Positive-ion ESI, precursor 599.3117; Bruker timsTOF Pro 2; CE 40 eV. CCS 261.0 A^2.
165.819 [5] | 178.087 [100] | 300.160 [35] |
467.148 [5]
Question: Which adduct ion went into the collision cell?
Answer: [2M+H]+
Question: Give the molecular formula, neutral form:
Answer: C18H21NO3
Question: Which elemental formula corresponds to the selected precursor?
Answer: C36H43N2O6+
Question: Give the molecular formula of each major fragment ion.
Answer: 300.160 C18H22NO3+; 178.087 C10H12NO2+
Question: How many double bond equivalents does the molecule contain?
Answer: 9
Question: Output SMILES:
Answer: Cc1ccc(OC2CCN(C(=O)c3ccoc3)CC2)cc1C
